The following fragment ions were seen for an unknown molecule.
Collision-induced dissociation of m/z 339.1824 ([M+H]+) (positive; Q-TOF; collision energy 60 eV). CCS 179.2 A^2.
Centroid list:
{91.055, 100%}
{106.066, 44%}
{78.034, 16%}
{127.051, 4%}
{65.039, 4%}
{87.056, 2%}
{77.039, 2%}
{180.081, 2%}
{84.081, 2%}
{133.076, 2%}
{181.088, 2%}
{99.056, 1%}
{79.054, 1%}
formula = C19H22N4O2
smiles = CC(c1ccccn1)N(CC(=O)N1CCNC1=O)Cc1ccccc1
